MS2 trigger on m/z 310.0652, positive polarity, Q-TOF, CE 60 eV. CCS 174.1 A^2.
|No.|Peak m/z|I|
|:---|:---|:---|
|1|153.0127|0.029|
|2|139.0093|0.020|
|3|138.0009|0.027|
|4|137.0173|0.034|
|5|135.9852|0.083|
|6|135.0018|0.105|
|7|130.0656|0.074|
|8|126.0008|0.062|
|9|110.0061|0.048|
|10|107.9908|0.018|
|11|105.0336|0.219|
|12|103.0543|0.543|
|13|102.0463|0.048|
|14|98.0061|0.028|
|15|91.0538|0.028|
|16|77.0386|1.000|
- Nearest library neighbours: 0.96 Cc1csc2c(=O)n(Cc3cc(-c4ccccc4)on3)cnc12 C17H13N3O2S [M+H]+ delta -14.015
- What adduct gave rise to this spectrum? [M+H]+
- Which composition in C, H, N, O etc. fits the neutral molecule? C16H11N3O2S
- Assign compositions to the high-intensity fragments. 137.0173 C6H5N2S+; 135.9852 C6H2NOS+; 135.0018 C6H3N2S+; 130.0656 C9H8N+; 77.0386 C6H5+
- Compound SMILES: O=c1c2sccc2ncn1Cc1cc(-c2ccccc2)on1
